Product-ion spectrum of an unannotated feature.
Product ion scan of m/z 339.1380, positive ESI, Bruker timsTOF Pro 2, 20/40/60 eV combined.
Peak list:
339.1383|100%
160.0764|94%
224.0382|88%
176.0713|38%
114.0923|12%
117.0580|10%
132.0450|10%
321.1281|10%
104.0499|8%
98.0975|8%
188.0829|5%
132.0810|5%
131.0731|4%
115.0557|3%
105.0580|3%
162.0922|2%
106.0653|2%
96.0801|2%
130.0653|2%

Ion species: [M+H]+
Give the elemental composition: C16H22N2O4S
Which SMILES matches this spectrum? CC1CN(S(=O)(=O)c2ccc(N3CCCC3=O)cc2)CC1CO
